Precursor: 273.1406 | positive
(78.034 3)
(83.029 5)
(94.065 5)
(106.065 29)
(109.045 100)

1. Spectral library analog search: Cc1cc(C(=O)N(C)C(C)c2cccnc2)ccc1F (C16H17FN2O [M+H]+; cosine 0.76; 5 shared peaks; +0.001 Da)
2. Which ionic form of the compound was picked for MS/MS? [M+H]+
3. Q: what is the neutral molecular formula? C16H17FN2O
4. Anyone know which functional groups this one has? amide; benzene ring; pyridine; aryl fluoride
5. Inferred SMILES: CC(=O)N(CCc1ccccn1)Cc1ccc(F)cc1
6. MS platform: Bruker timsTOF Pro 2
7. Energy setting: 40 eV
8. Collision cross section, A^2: 160.7
